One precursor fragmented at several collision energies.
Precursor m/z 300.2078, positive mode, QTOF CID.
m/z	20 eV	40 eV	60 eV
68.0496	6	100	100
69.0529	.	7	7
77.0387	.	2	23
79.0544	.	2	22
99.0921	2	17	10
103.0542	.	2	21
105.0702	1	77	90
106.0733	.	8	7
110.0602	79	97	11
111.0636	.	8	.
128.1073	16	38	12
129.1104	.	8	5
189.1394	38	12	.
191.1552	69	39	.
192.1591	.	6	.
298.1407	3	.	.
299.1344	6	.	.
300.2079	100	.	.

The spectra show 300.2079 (C18H26N3O+) as the strongest signal at low energy, with 68.0496 (C4H6N+) taking its place at high energy.
What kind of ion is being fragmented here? [M+H]+. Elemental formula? C18H25N3O. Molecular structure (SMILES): Cc1noc(C)c1CN1CCN(CCc2ccccc2)CC1.
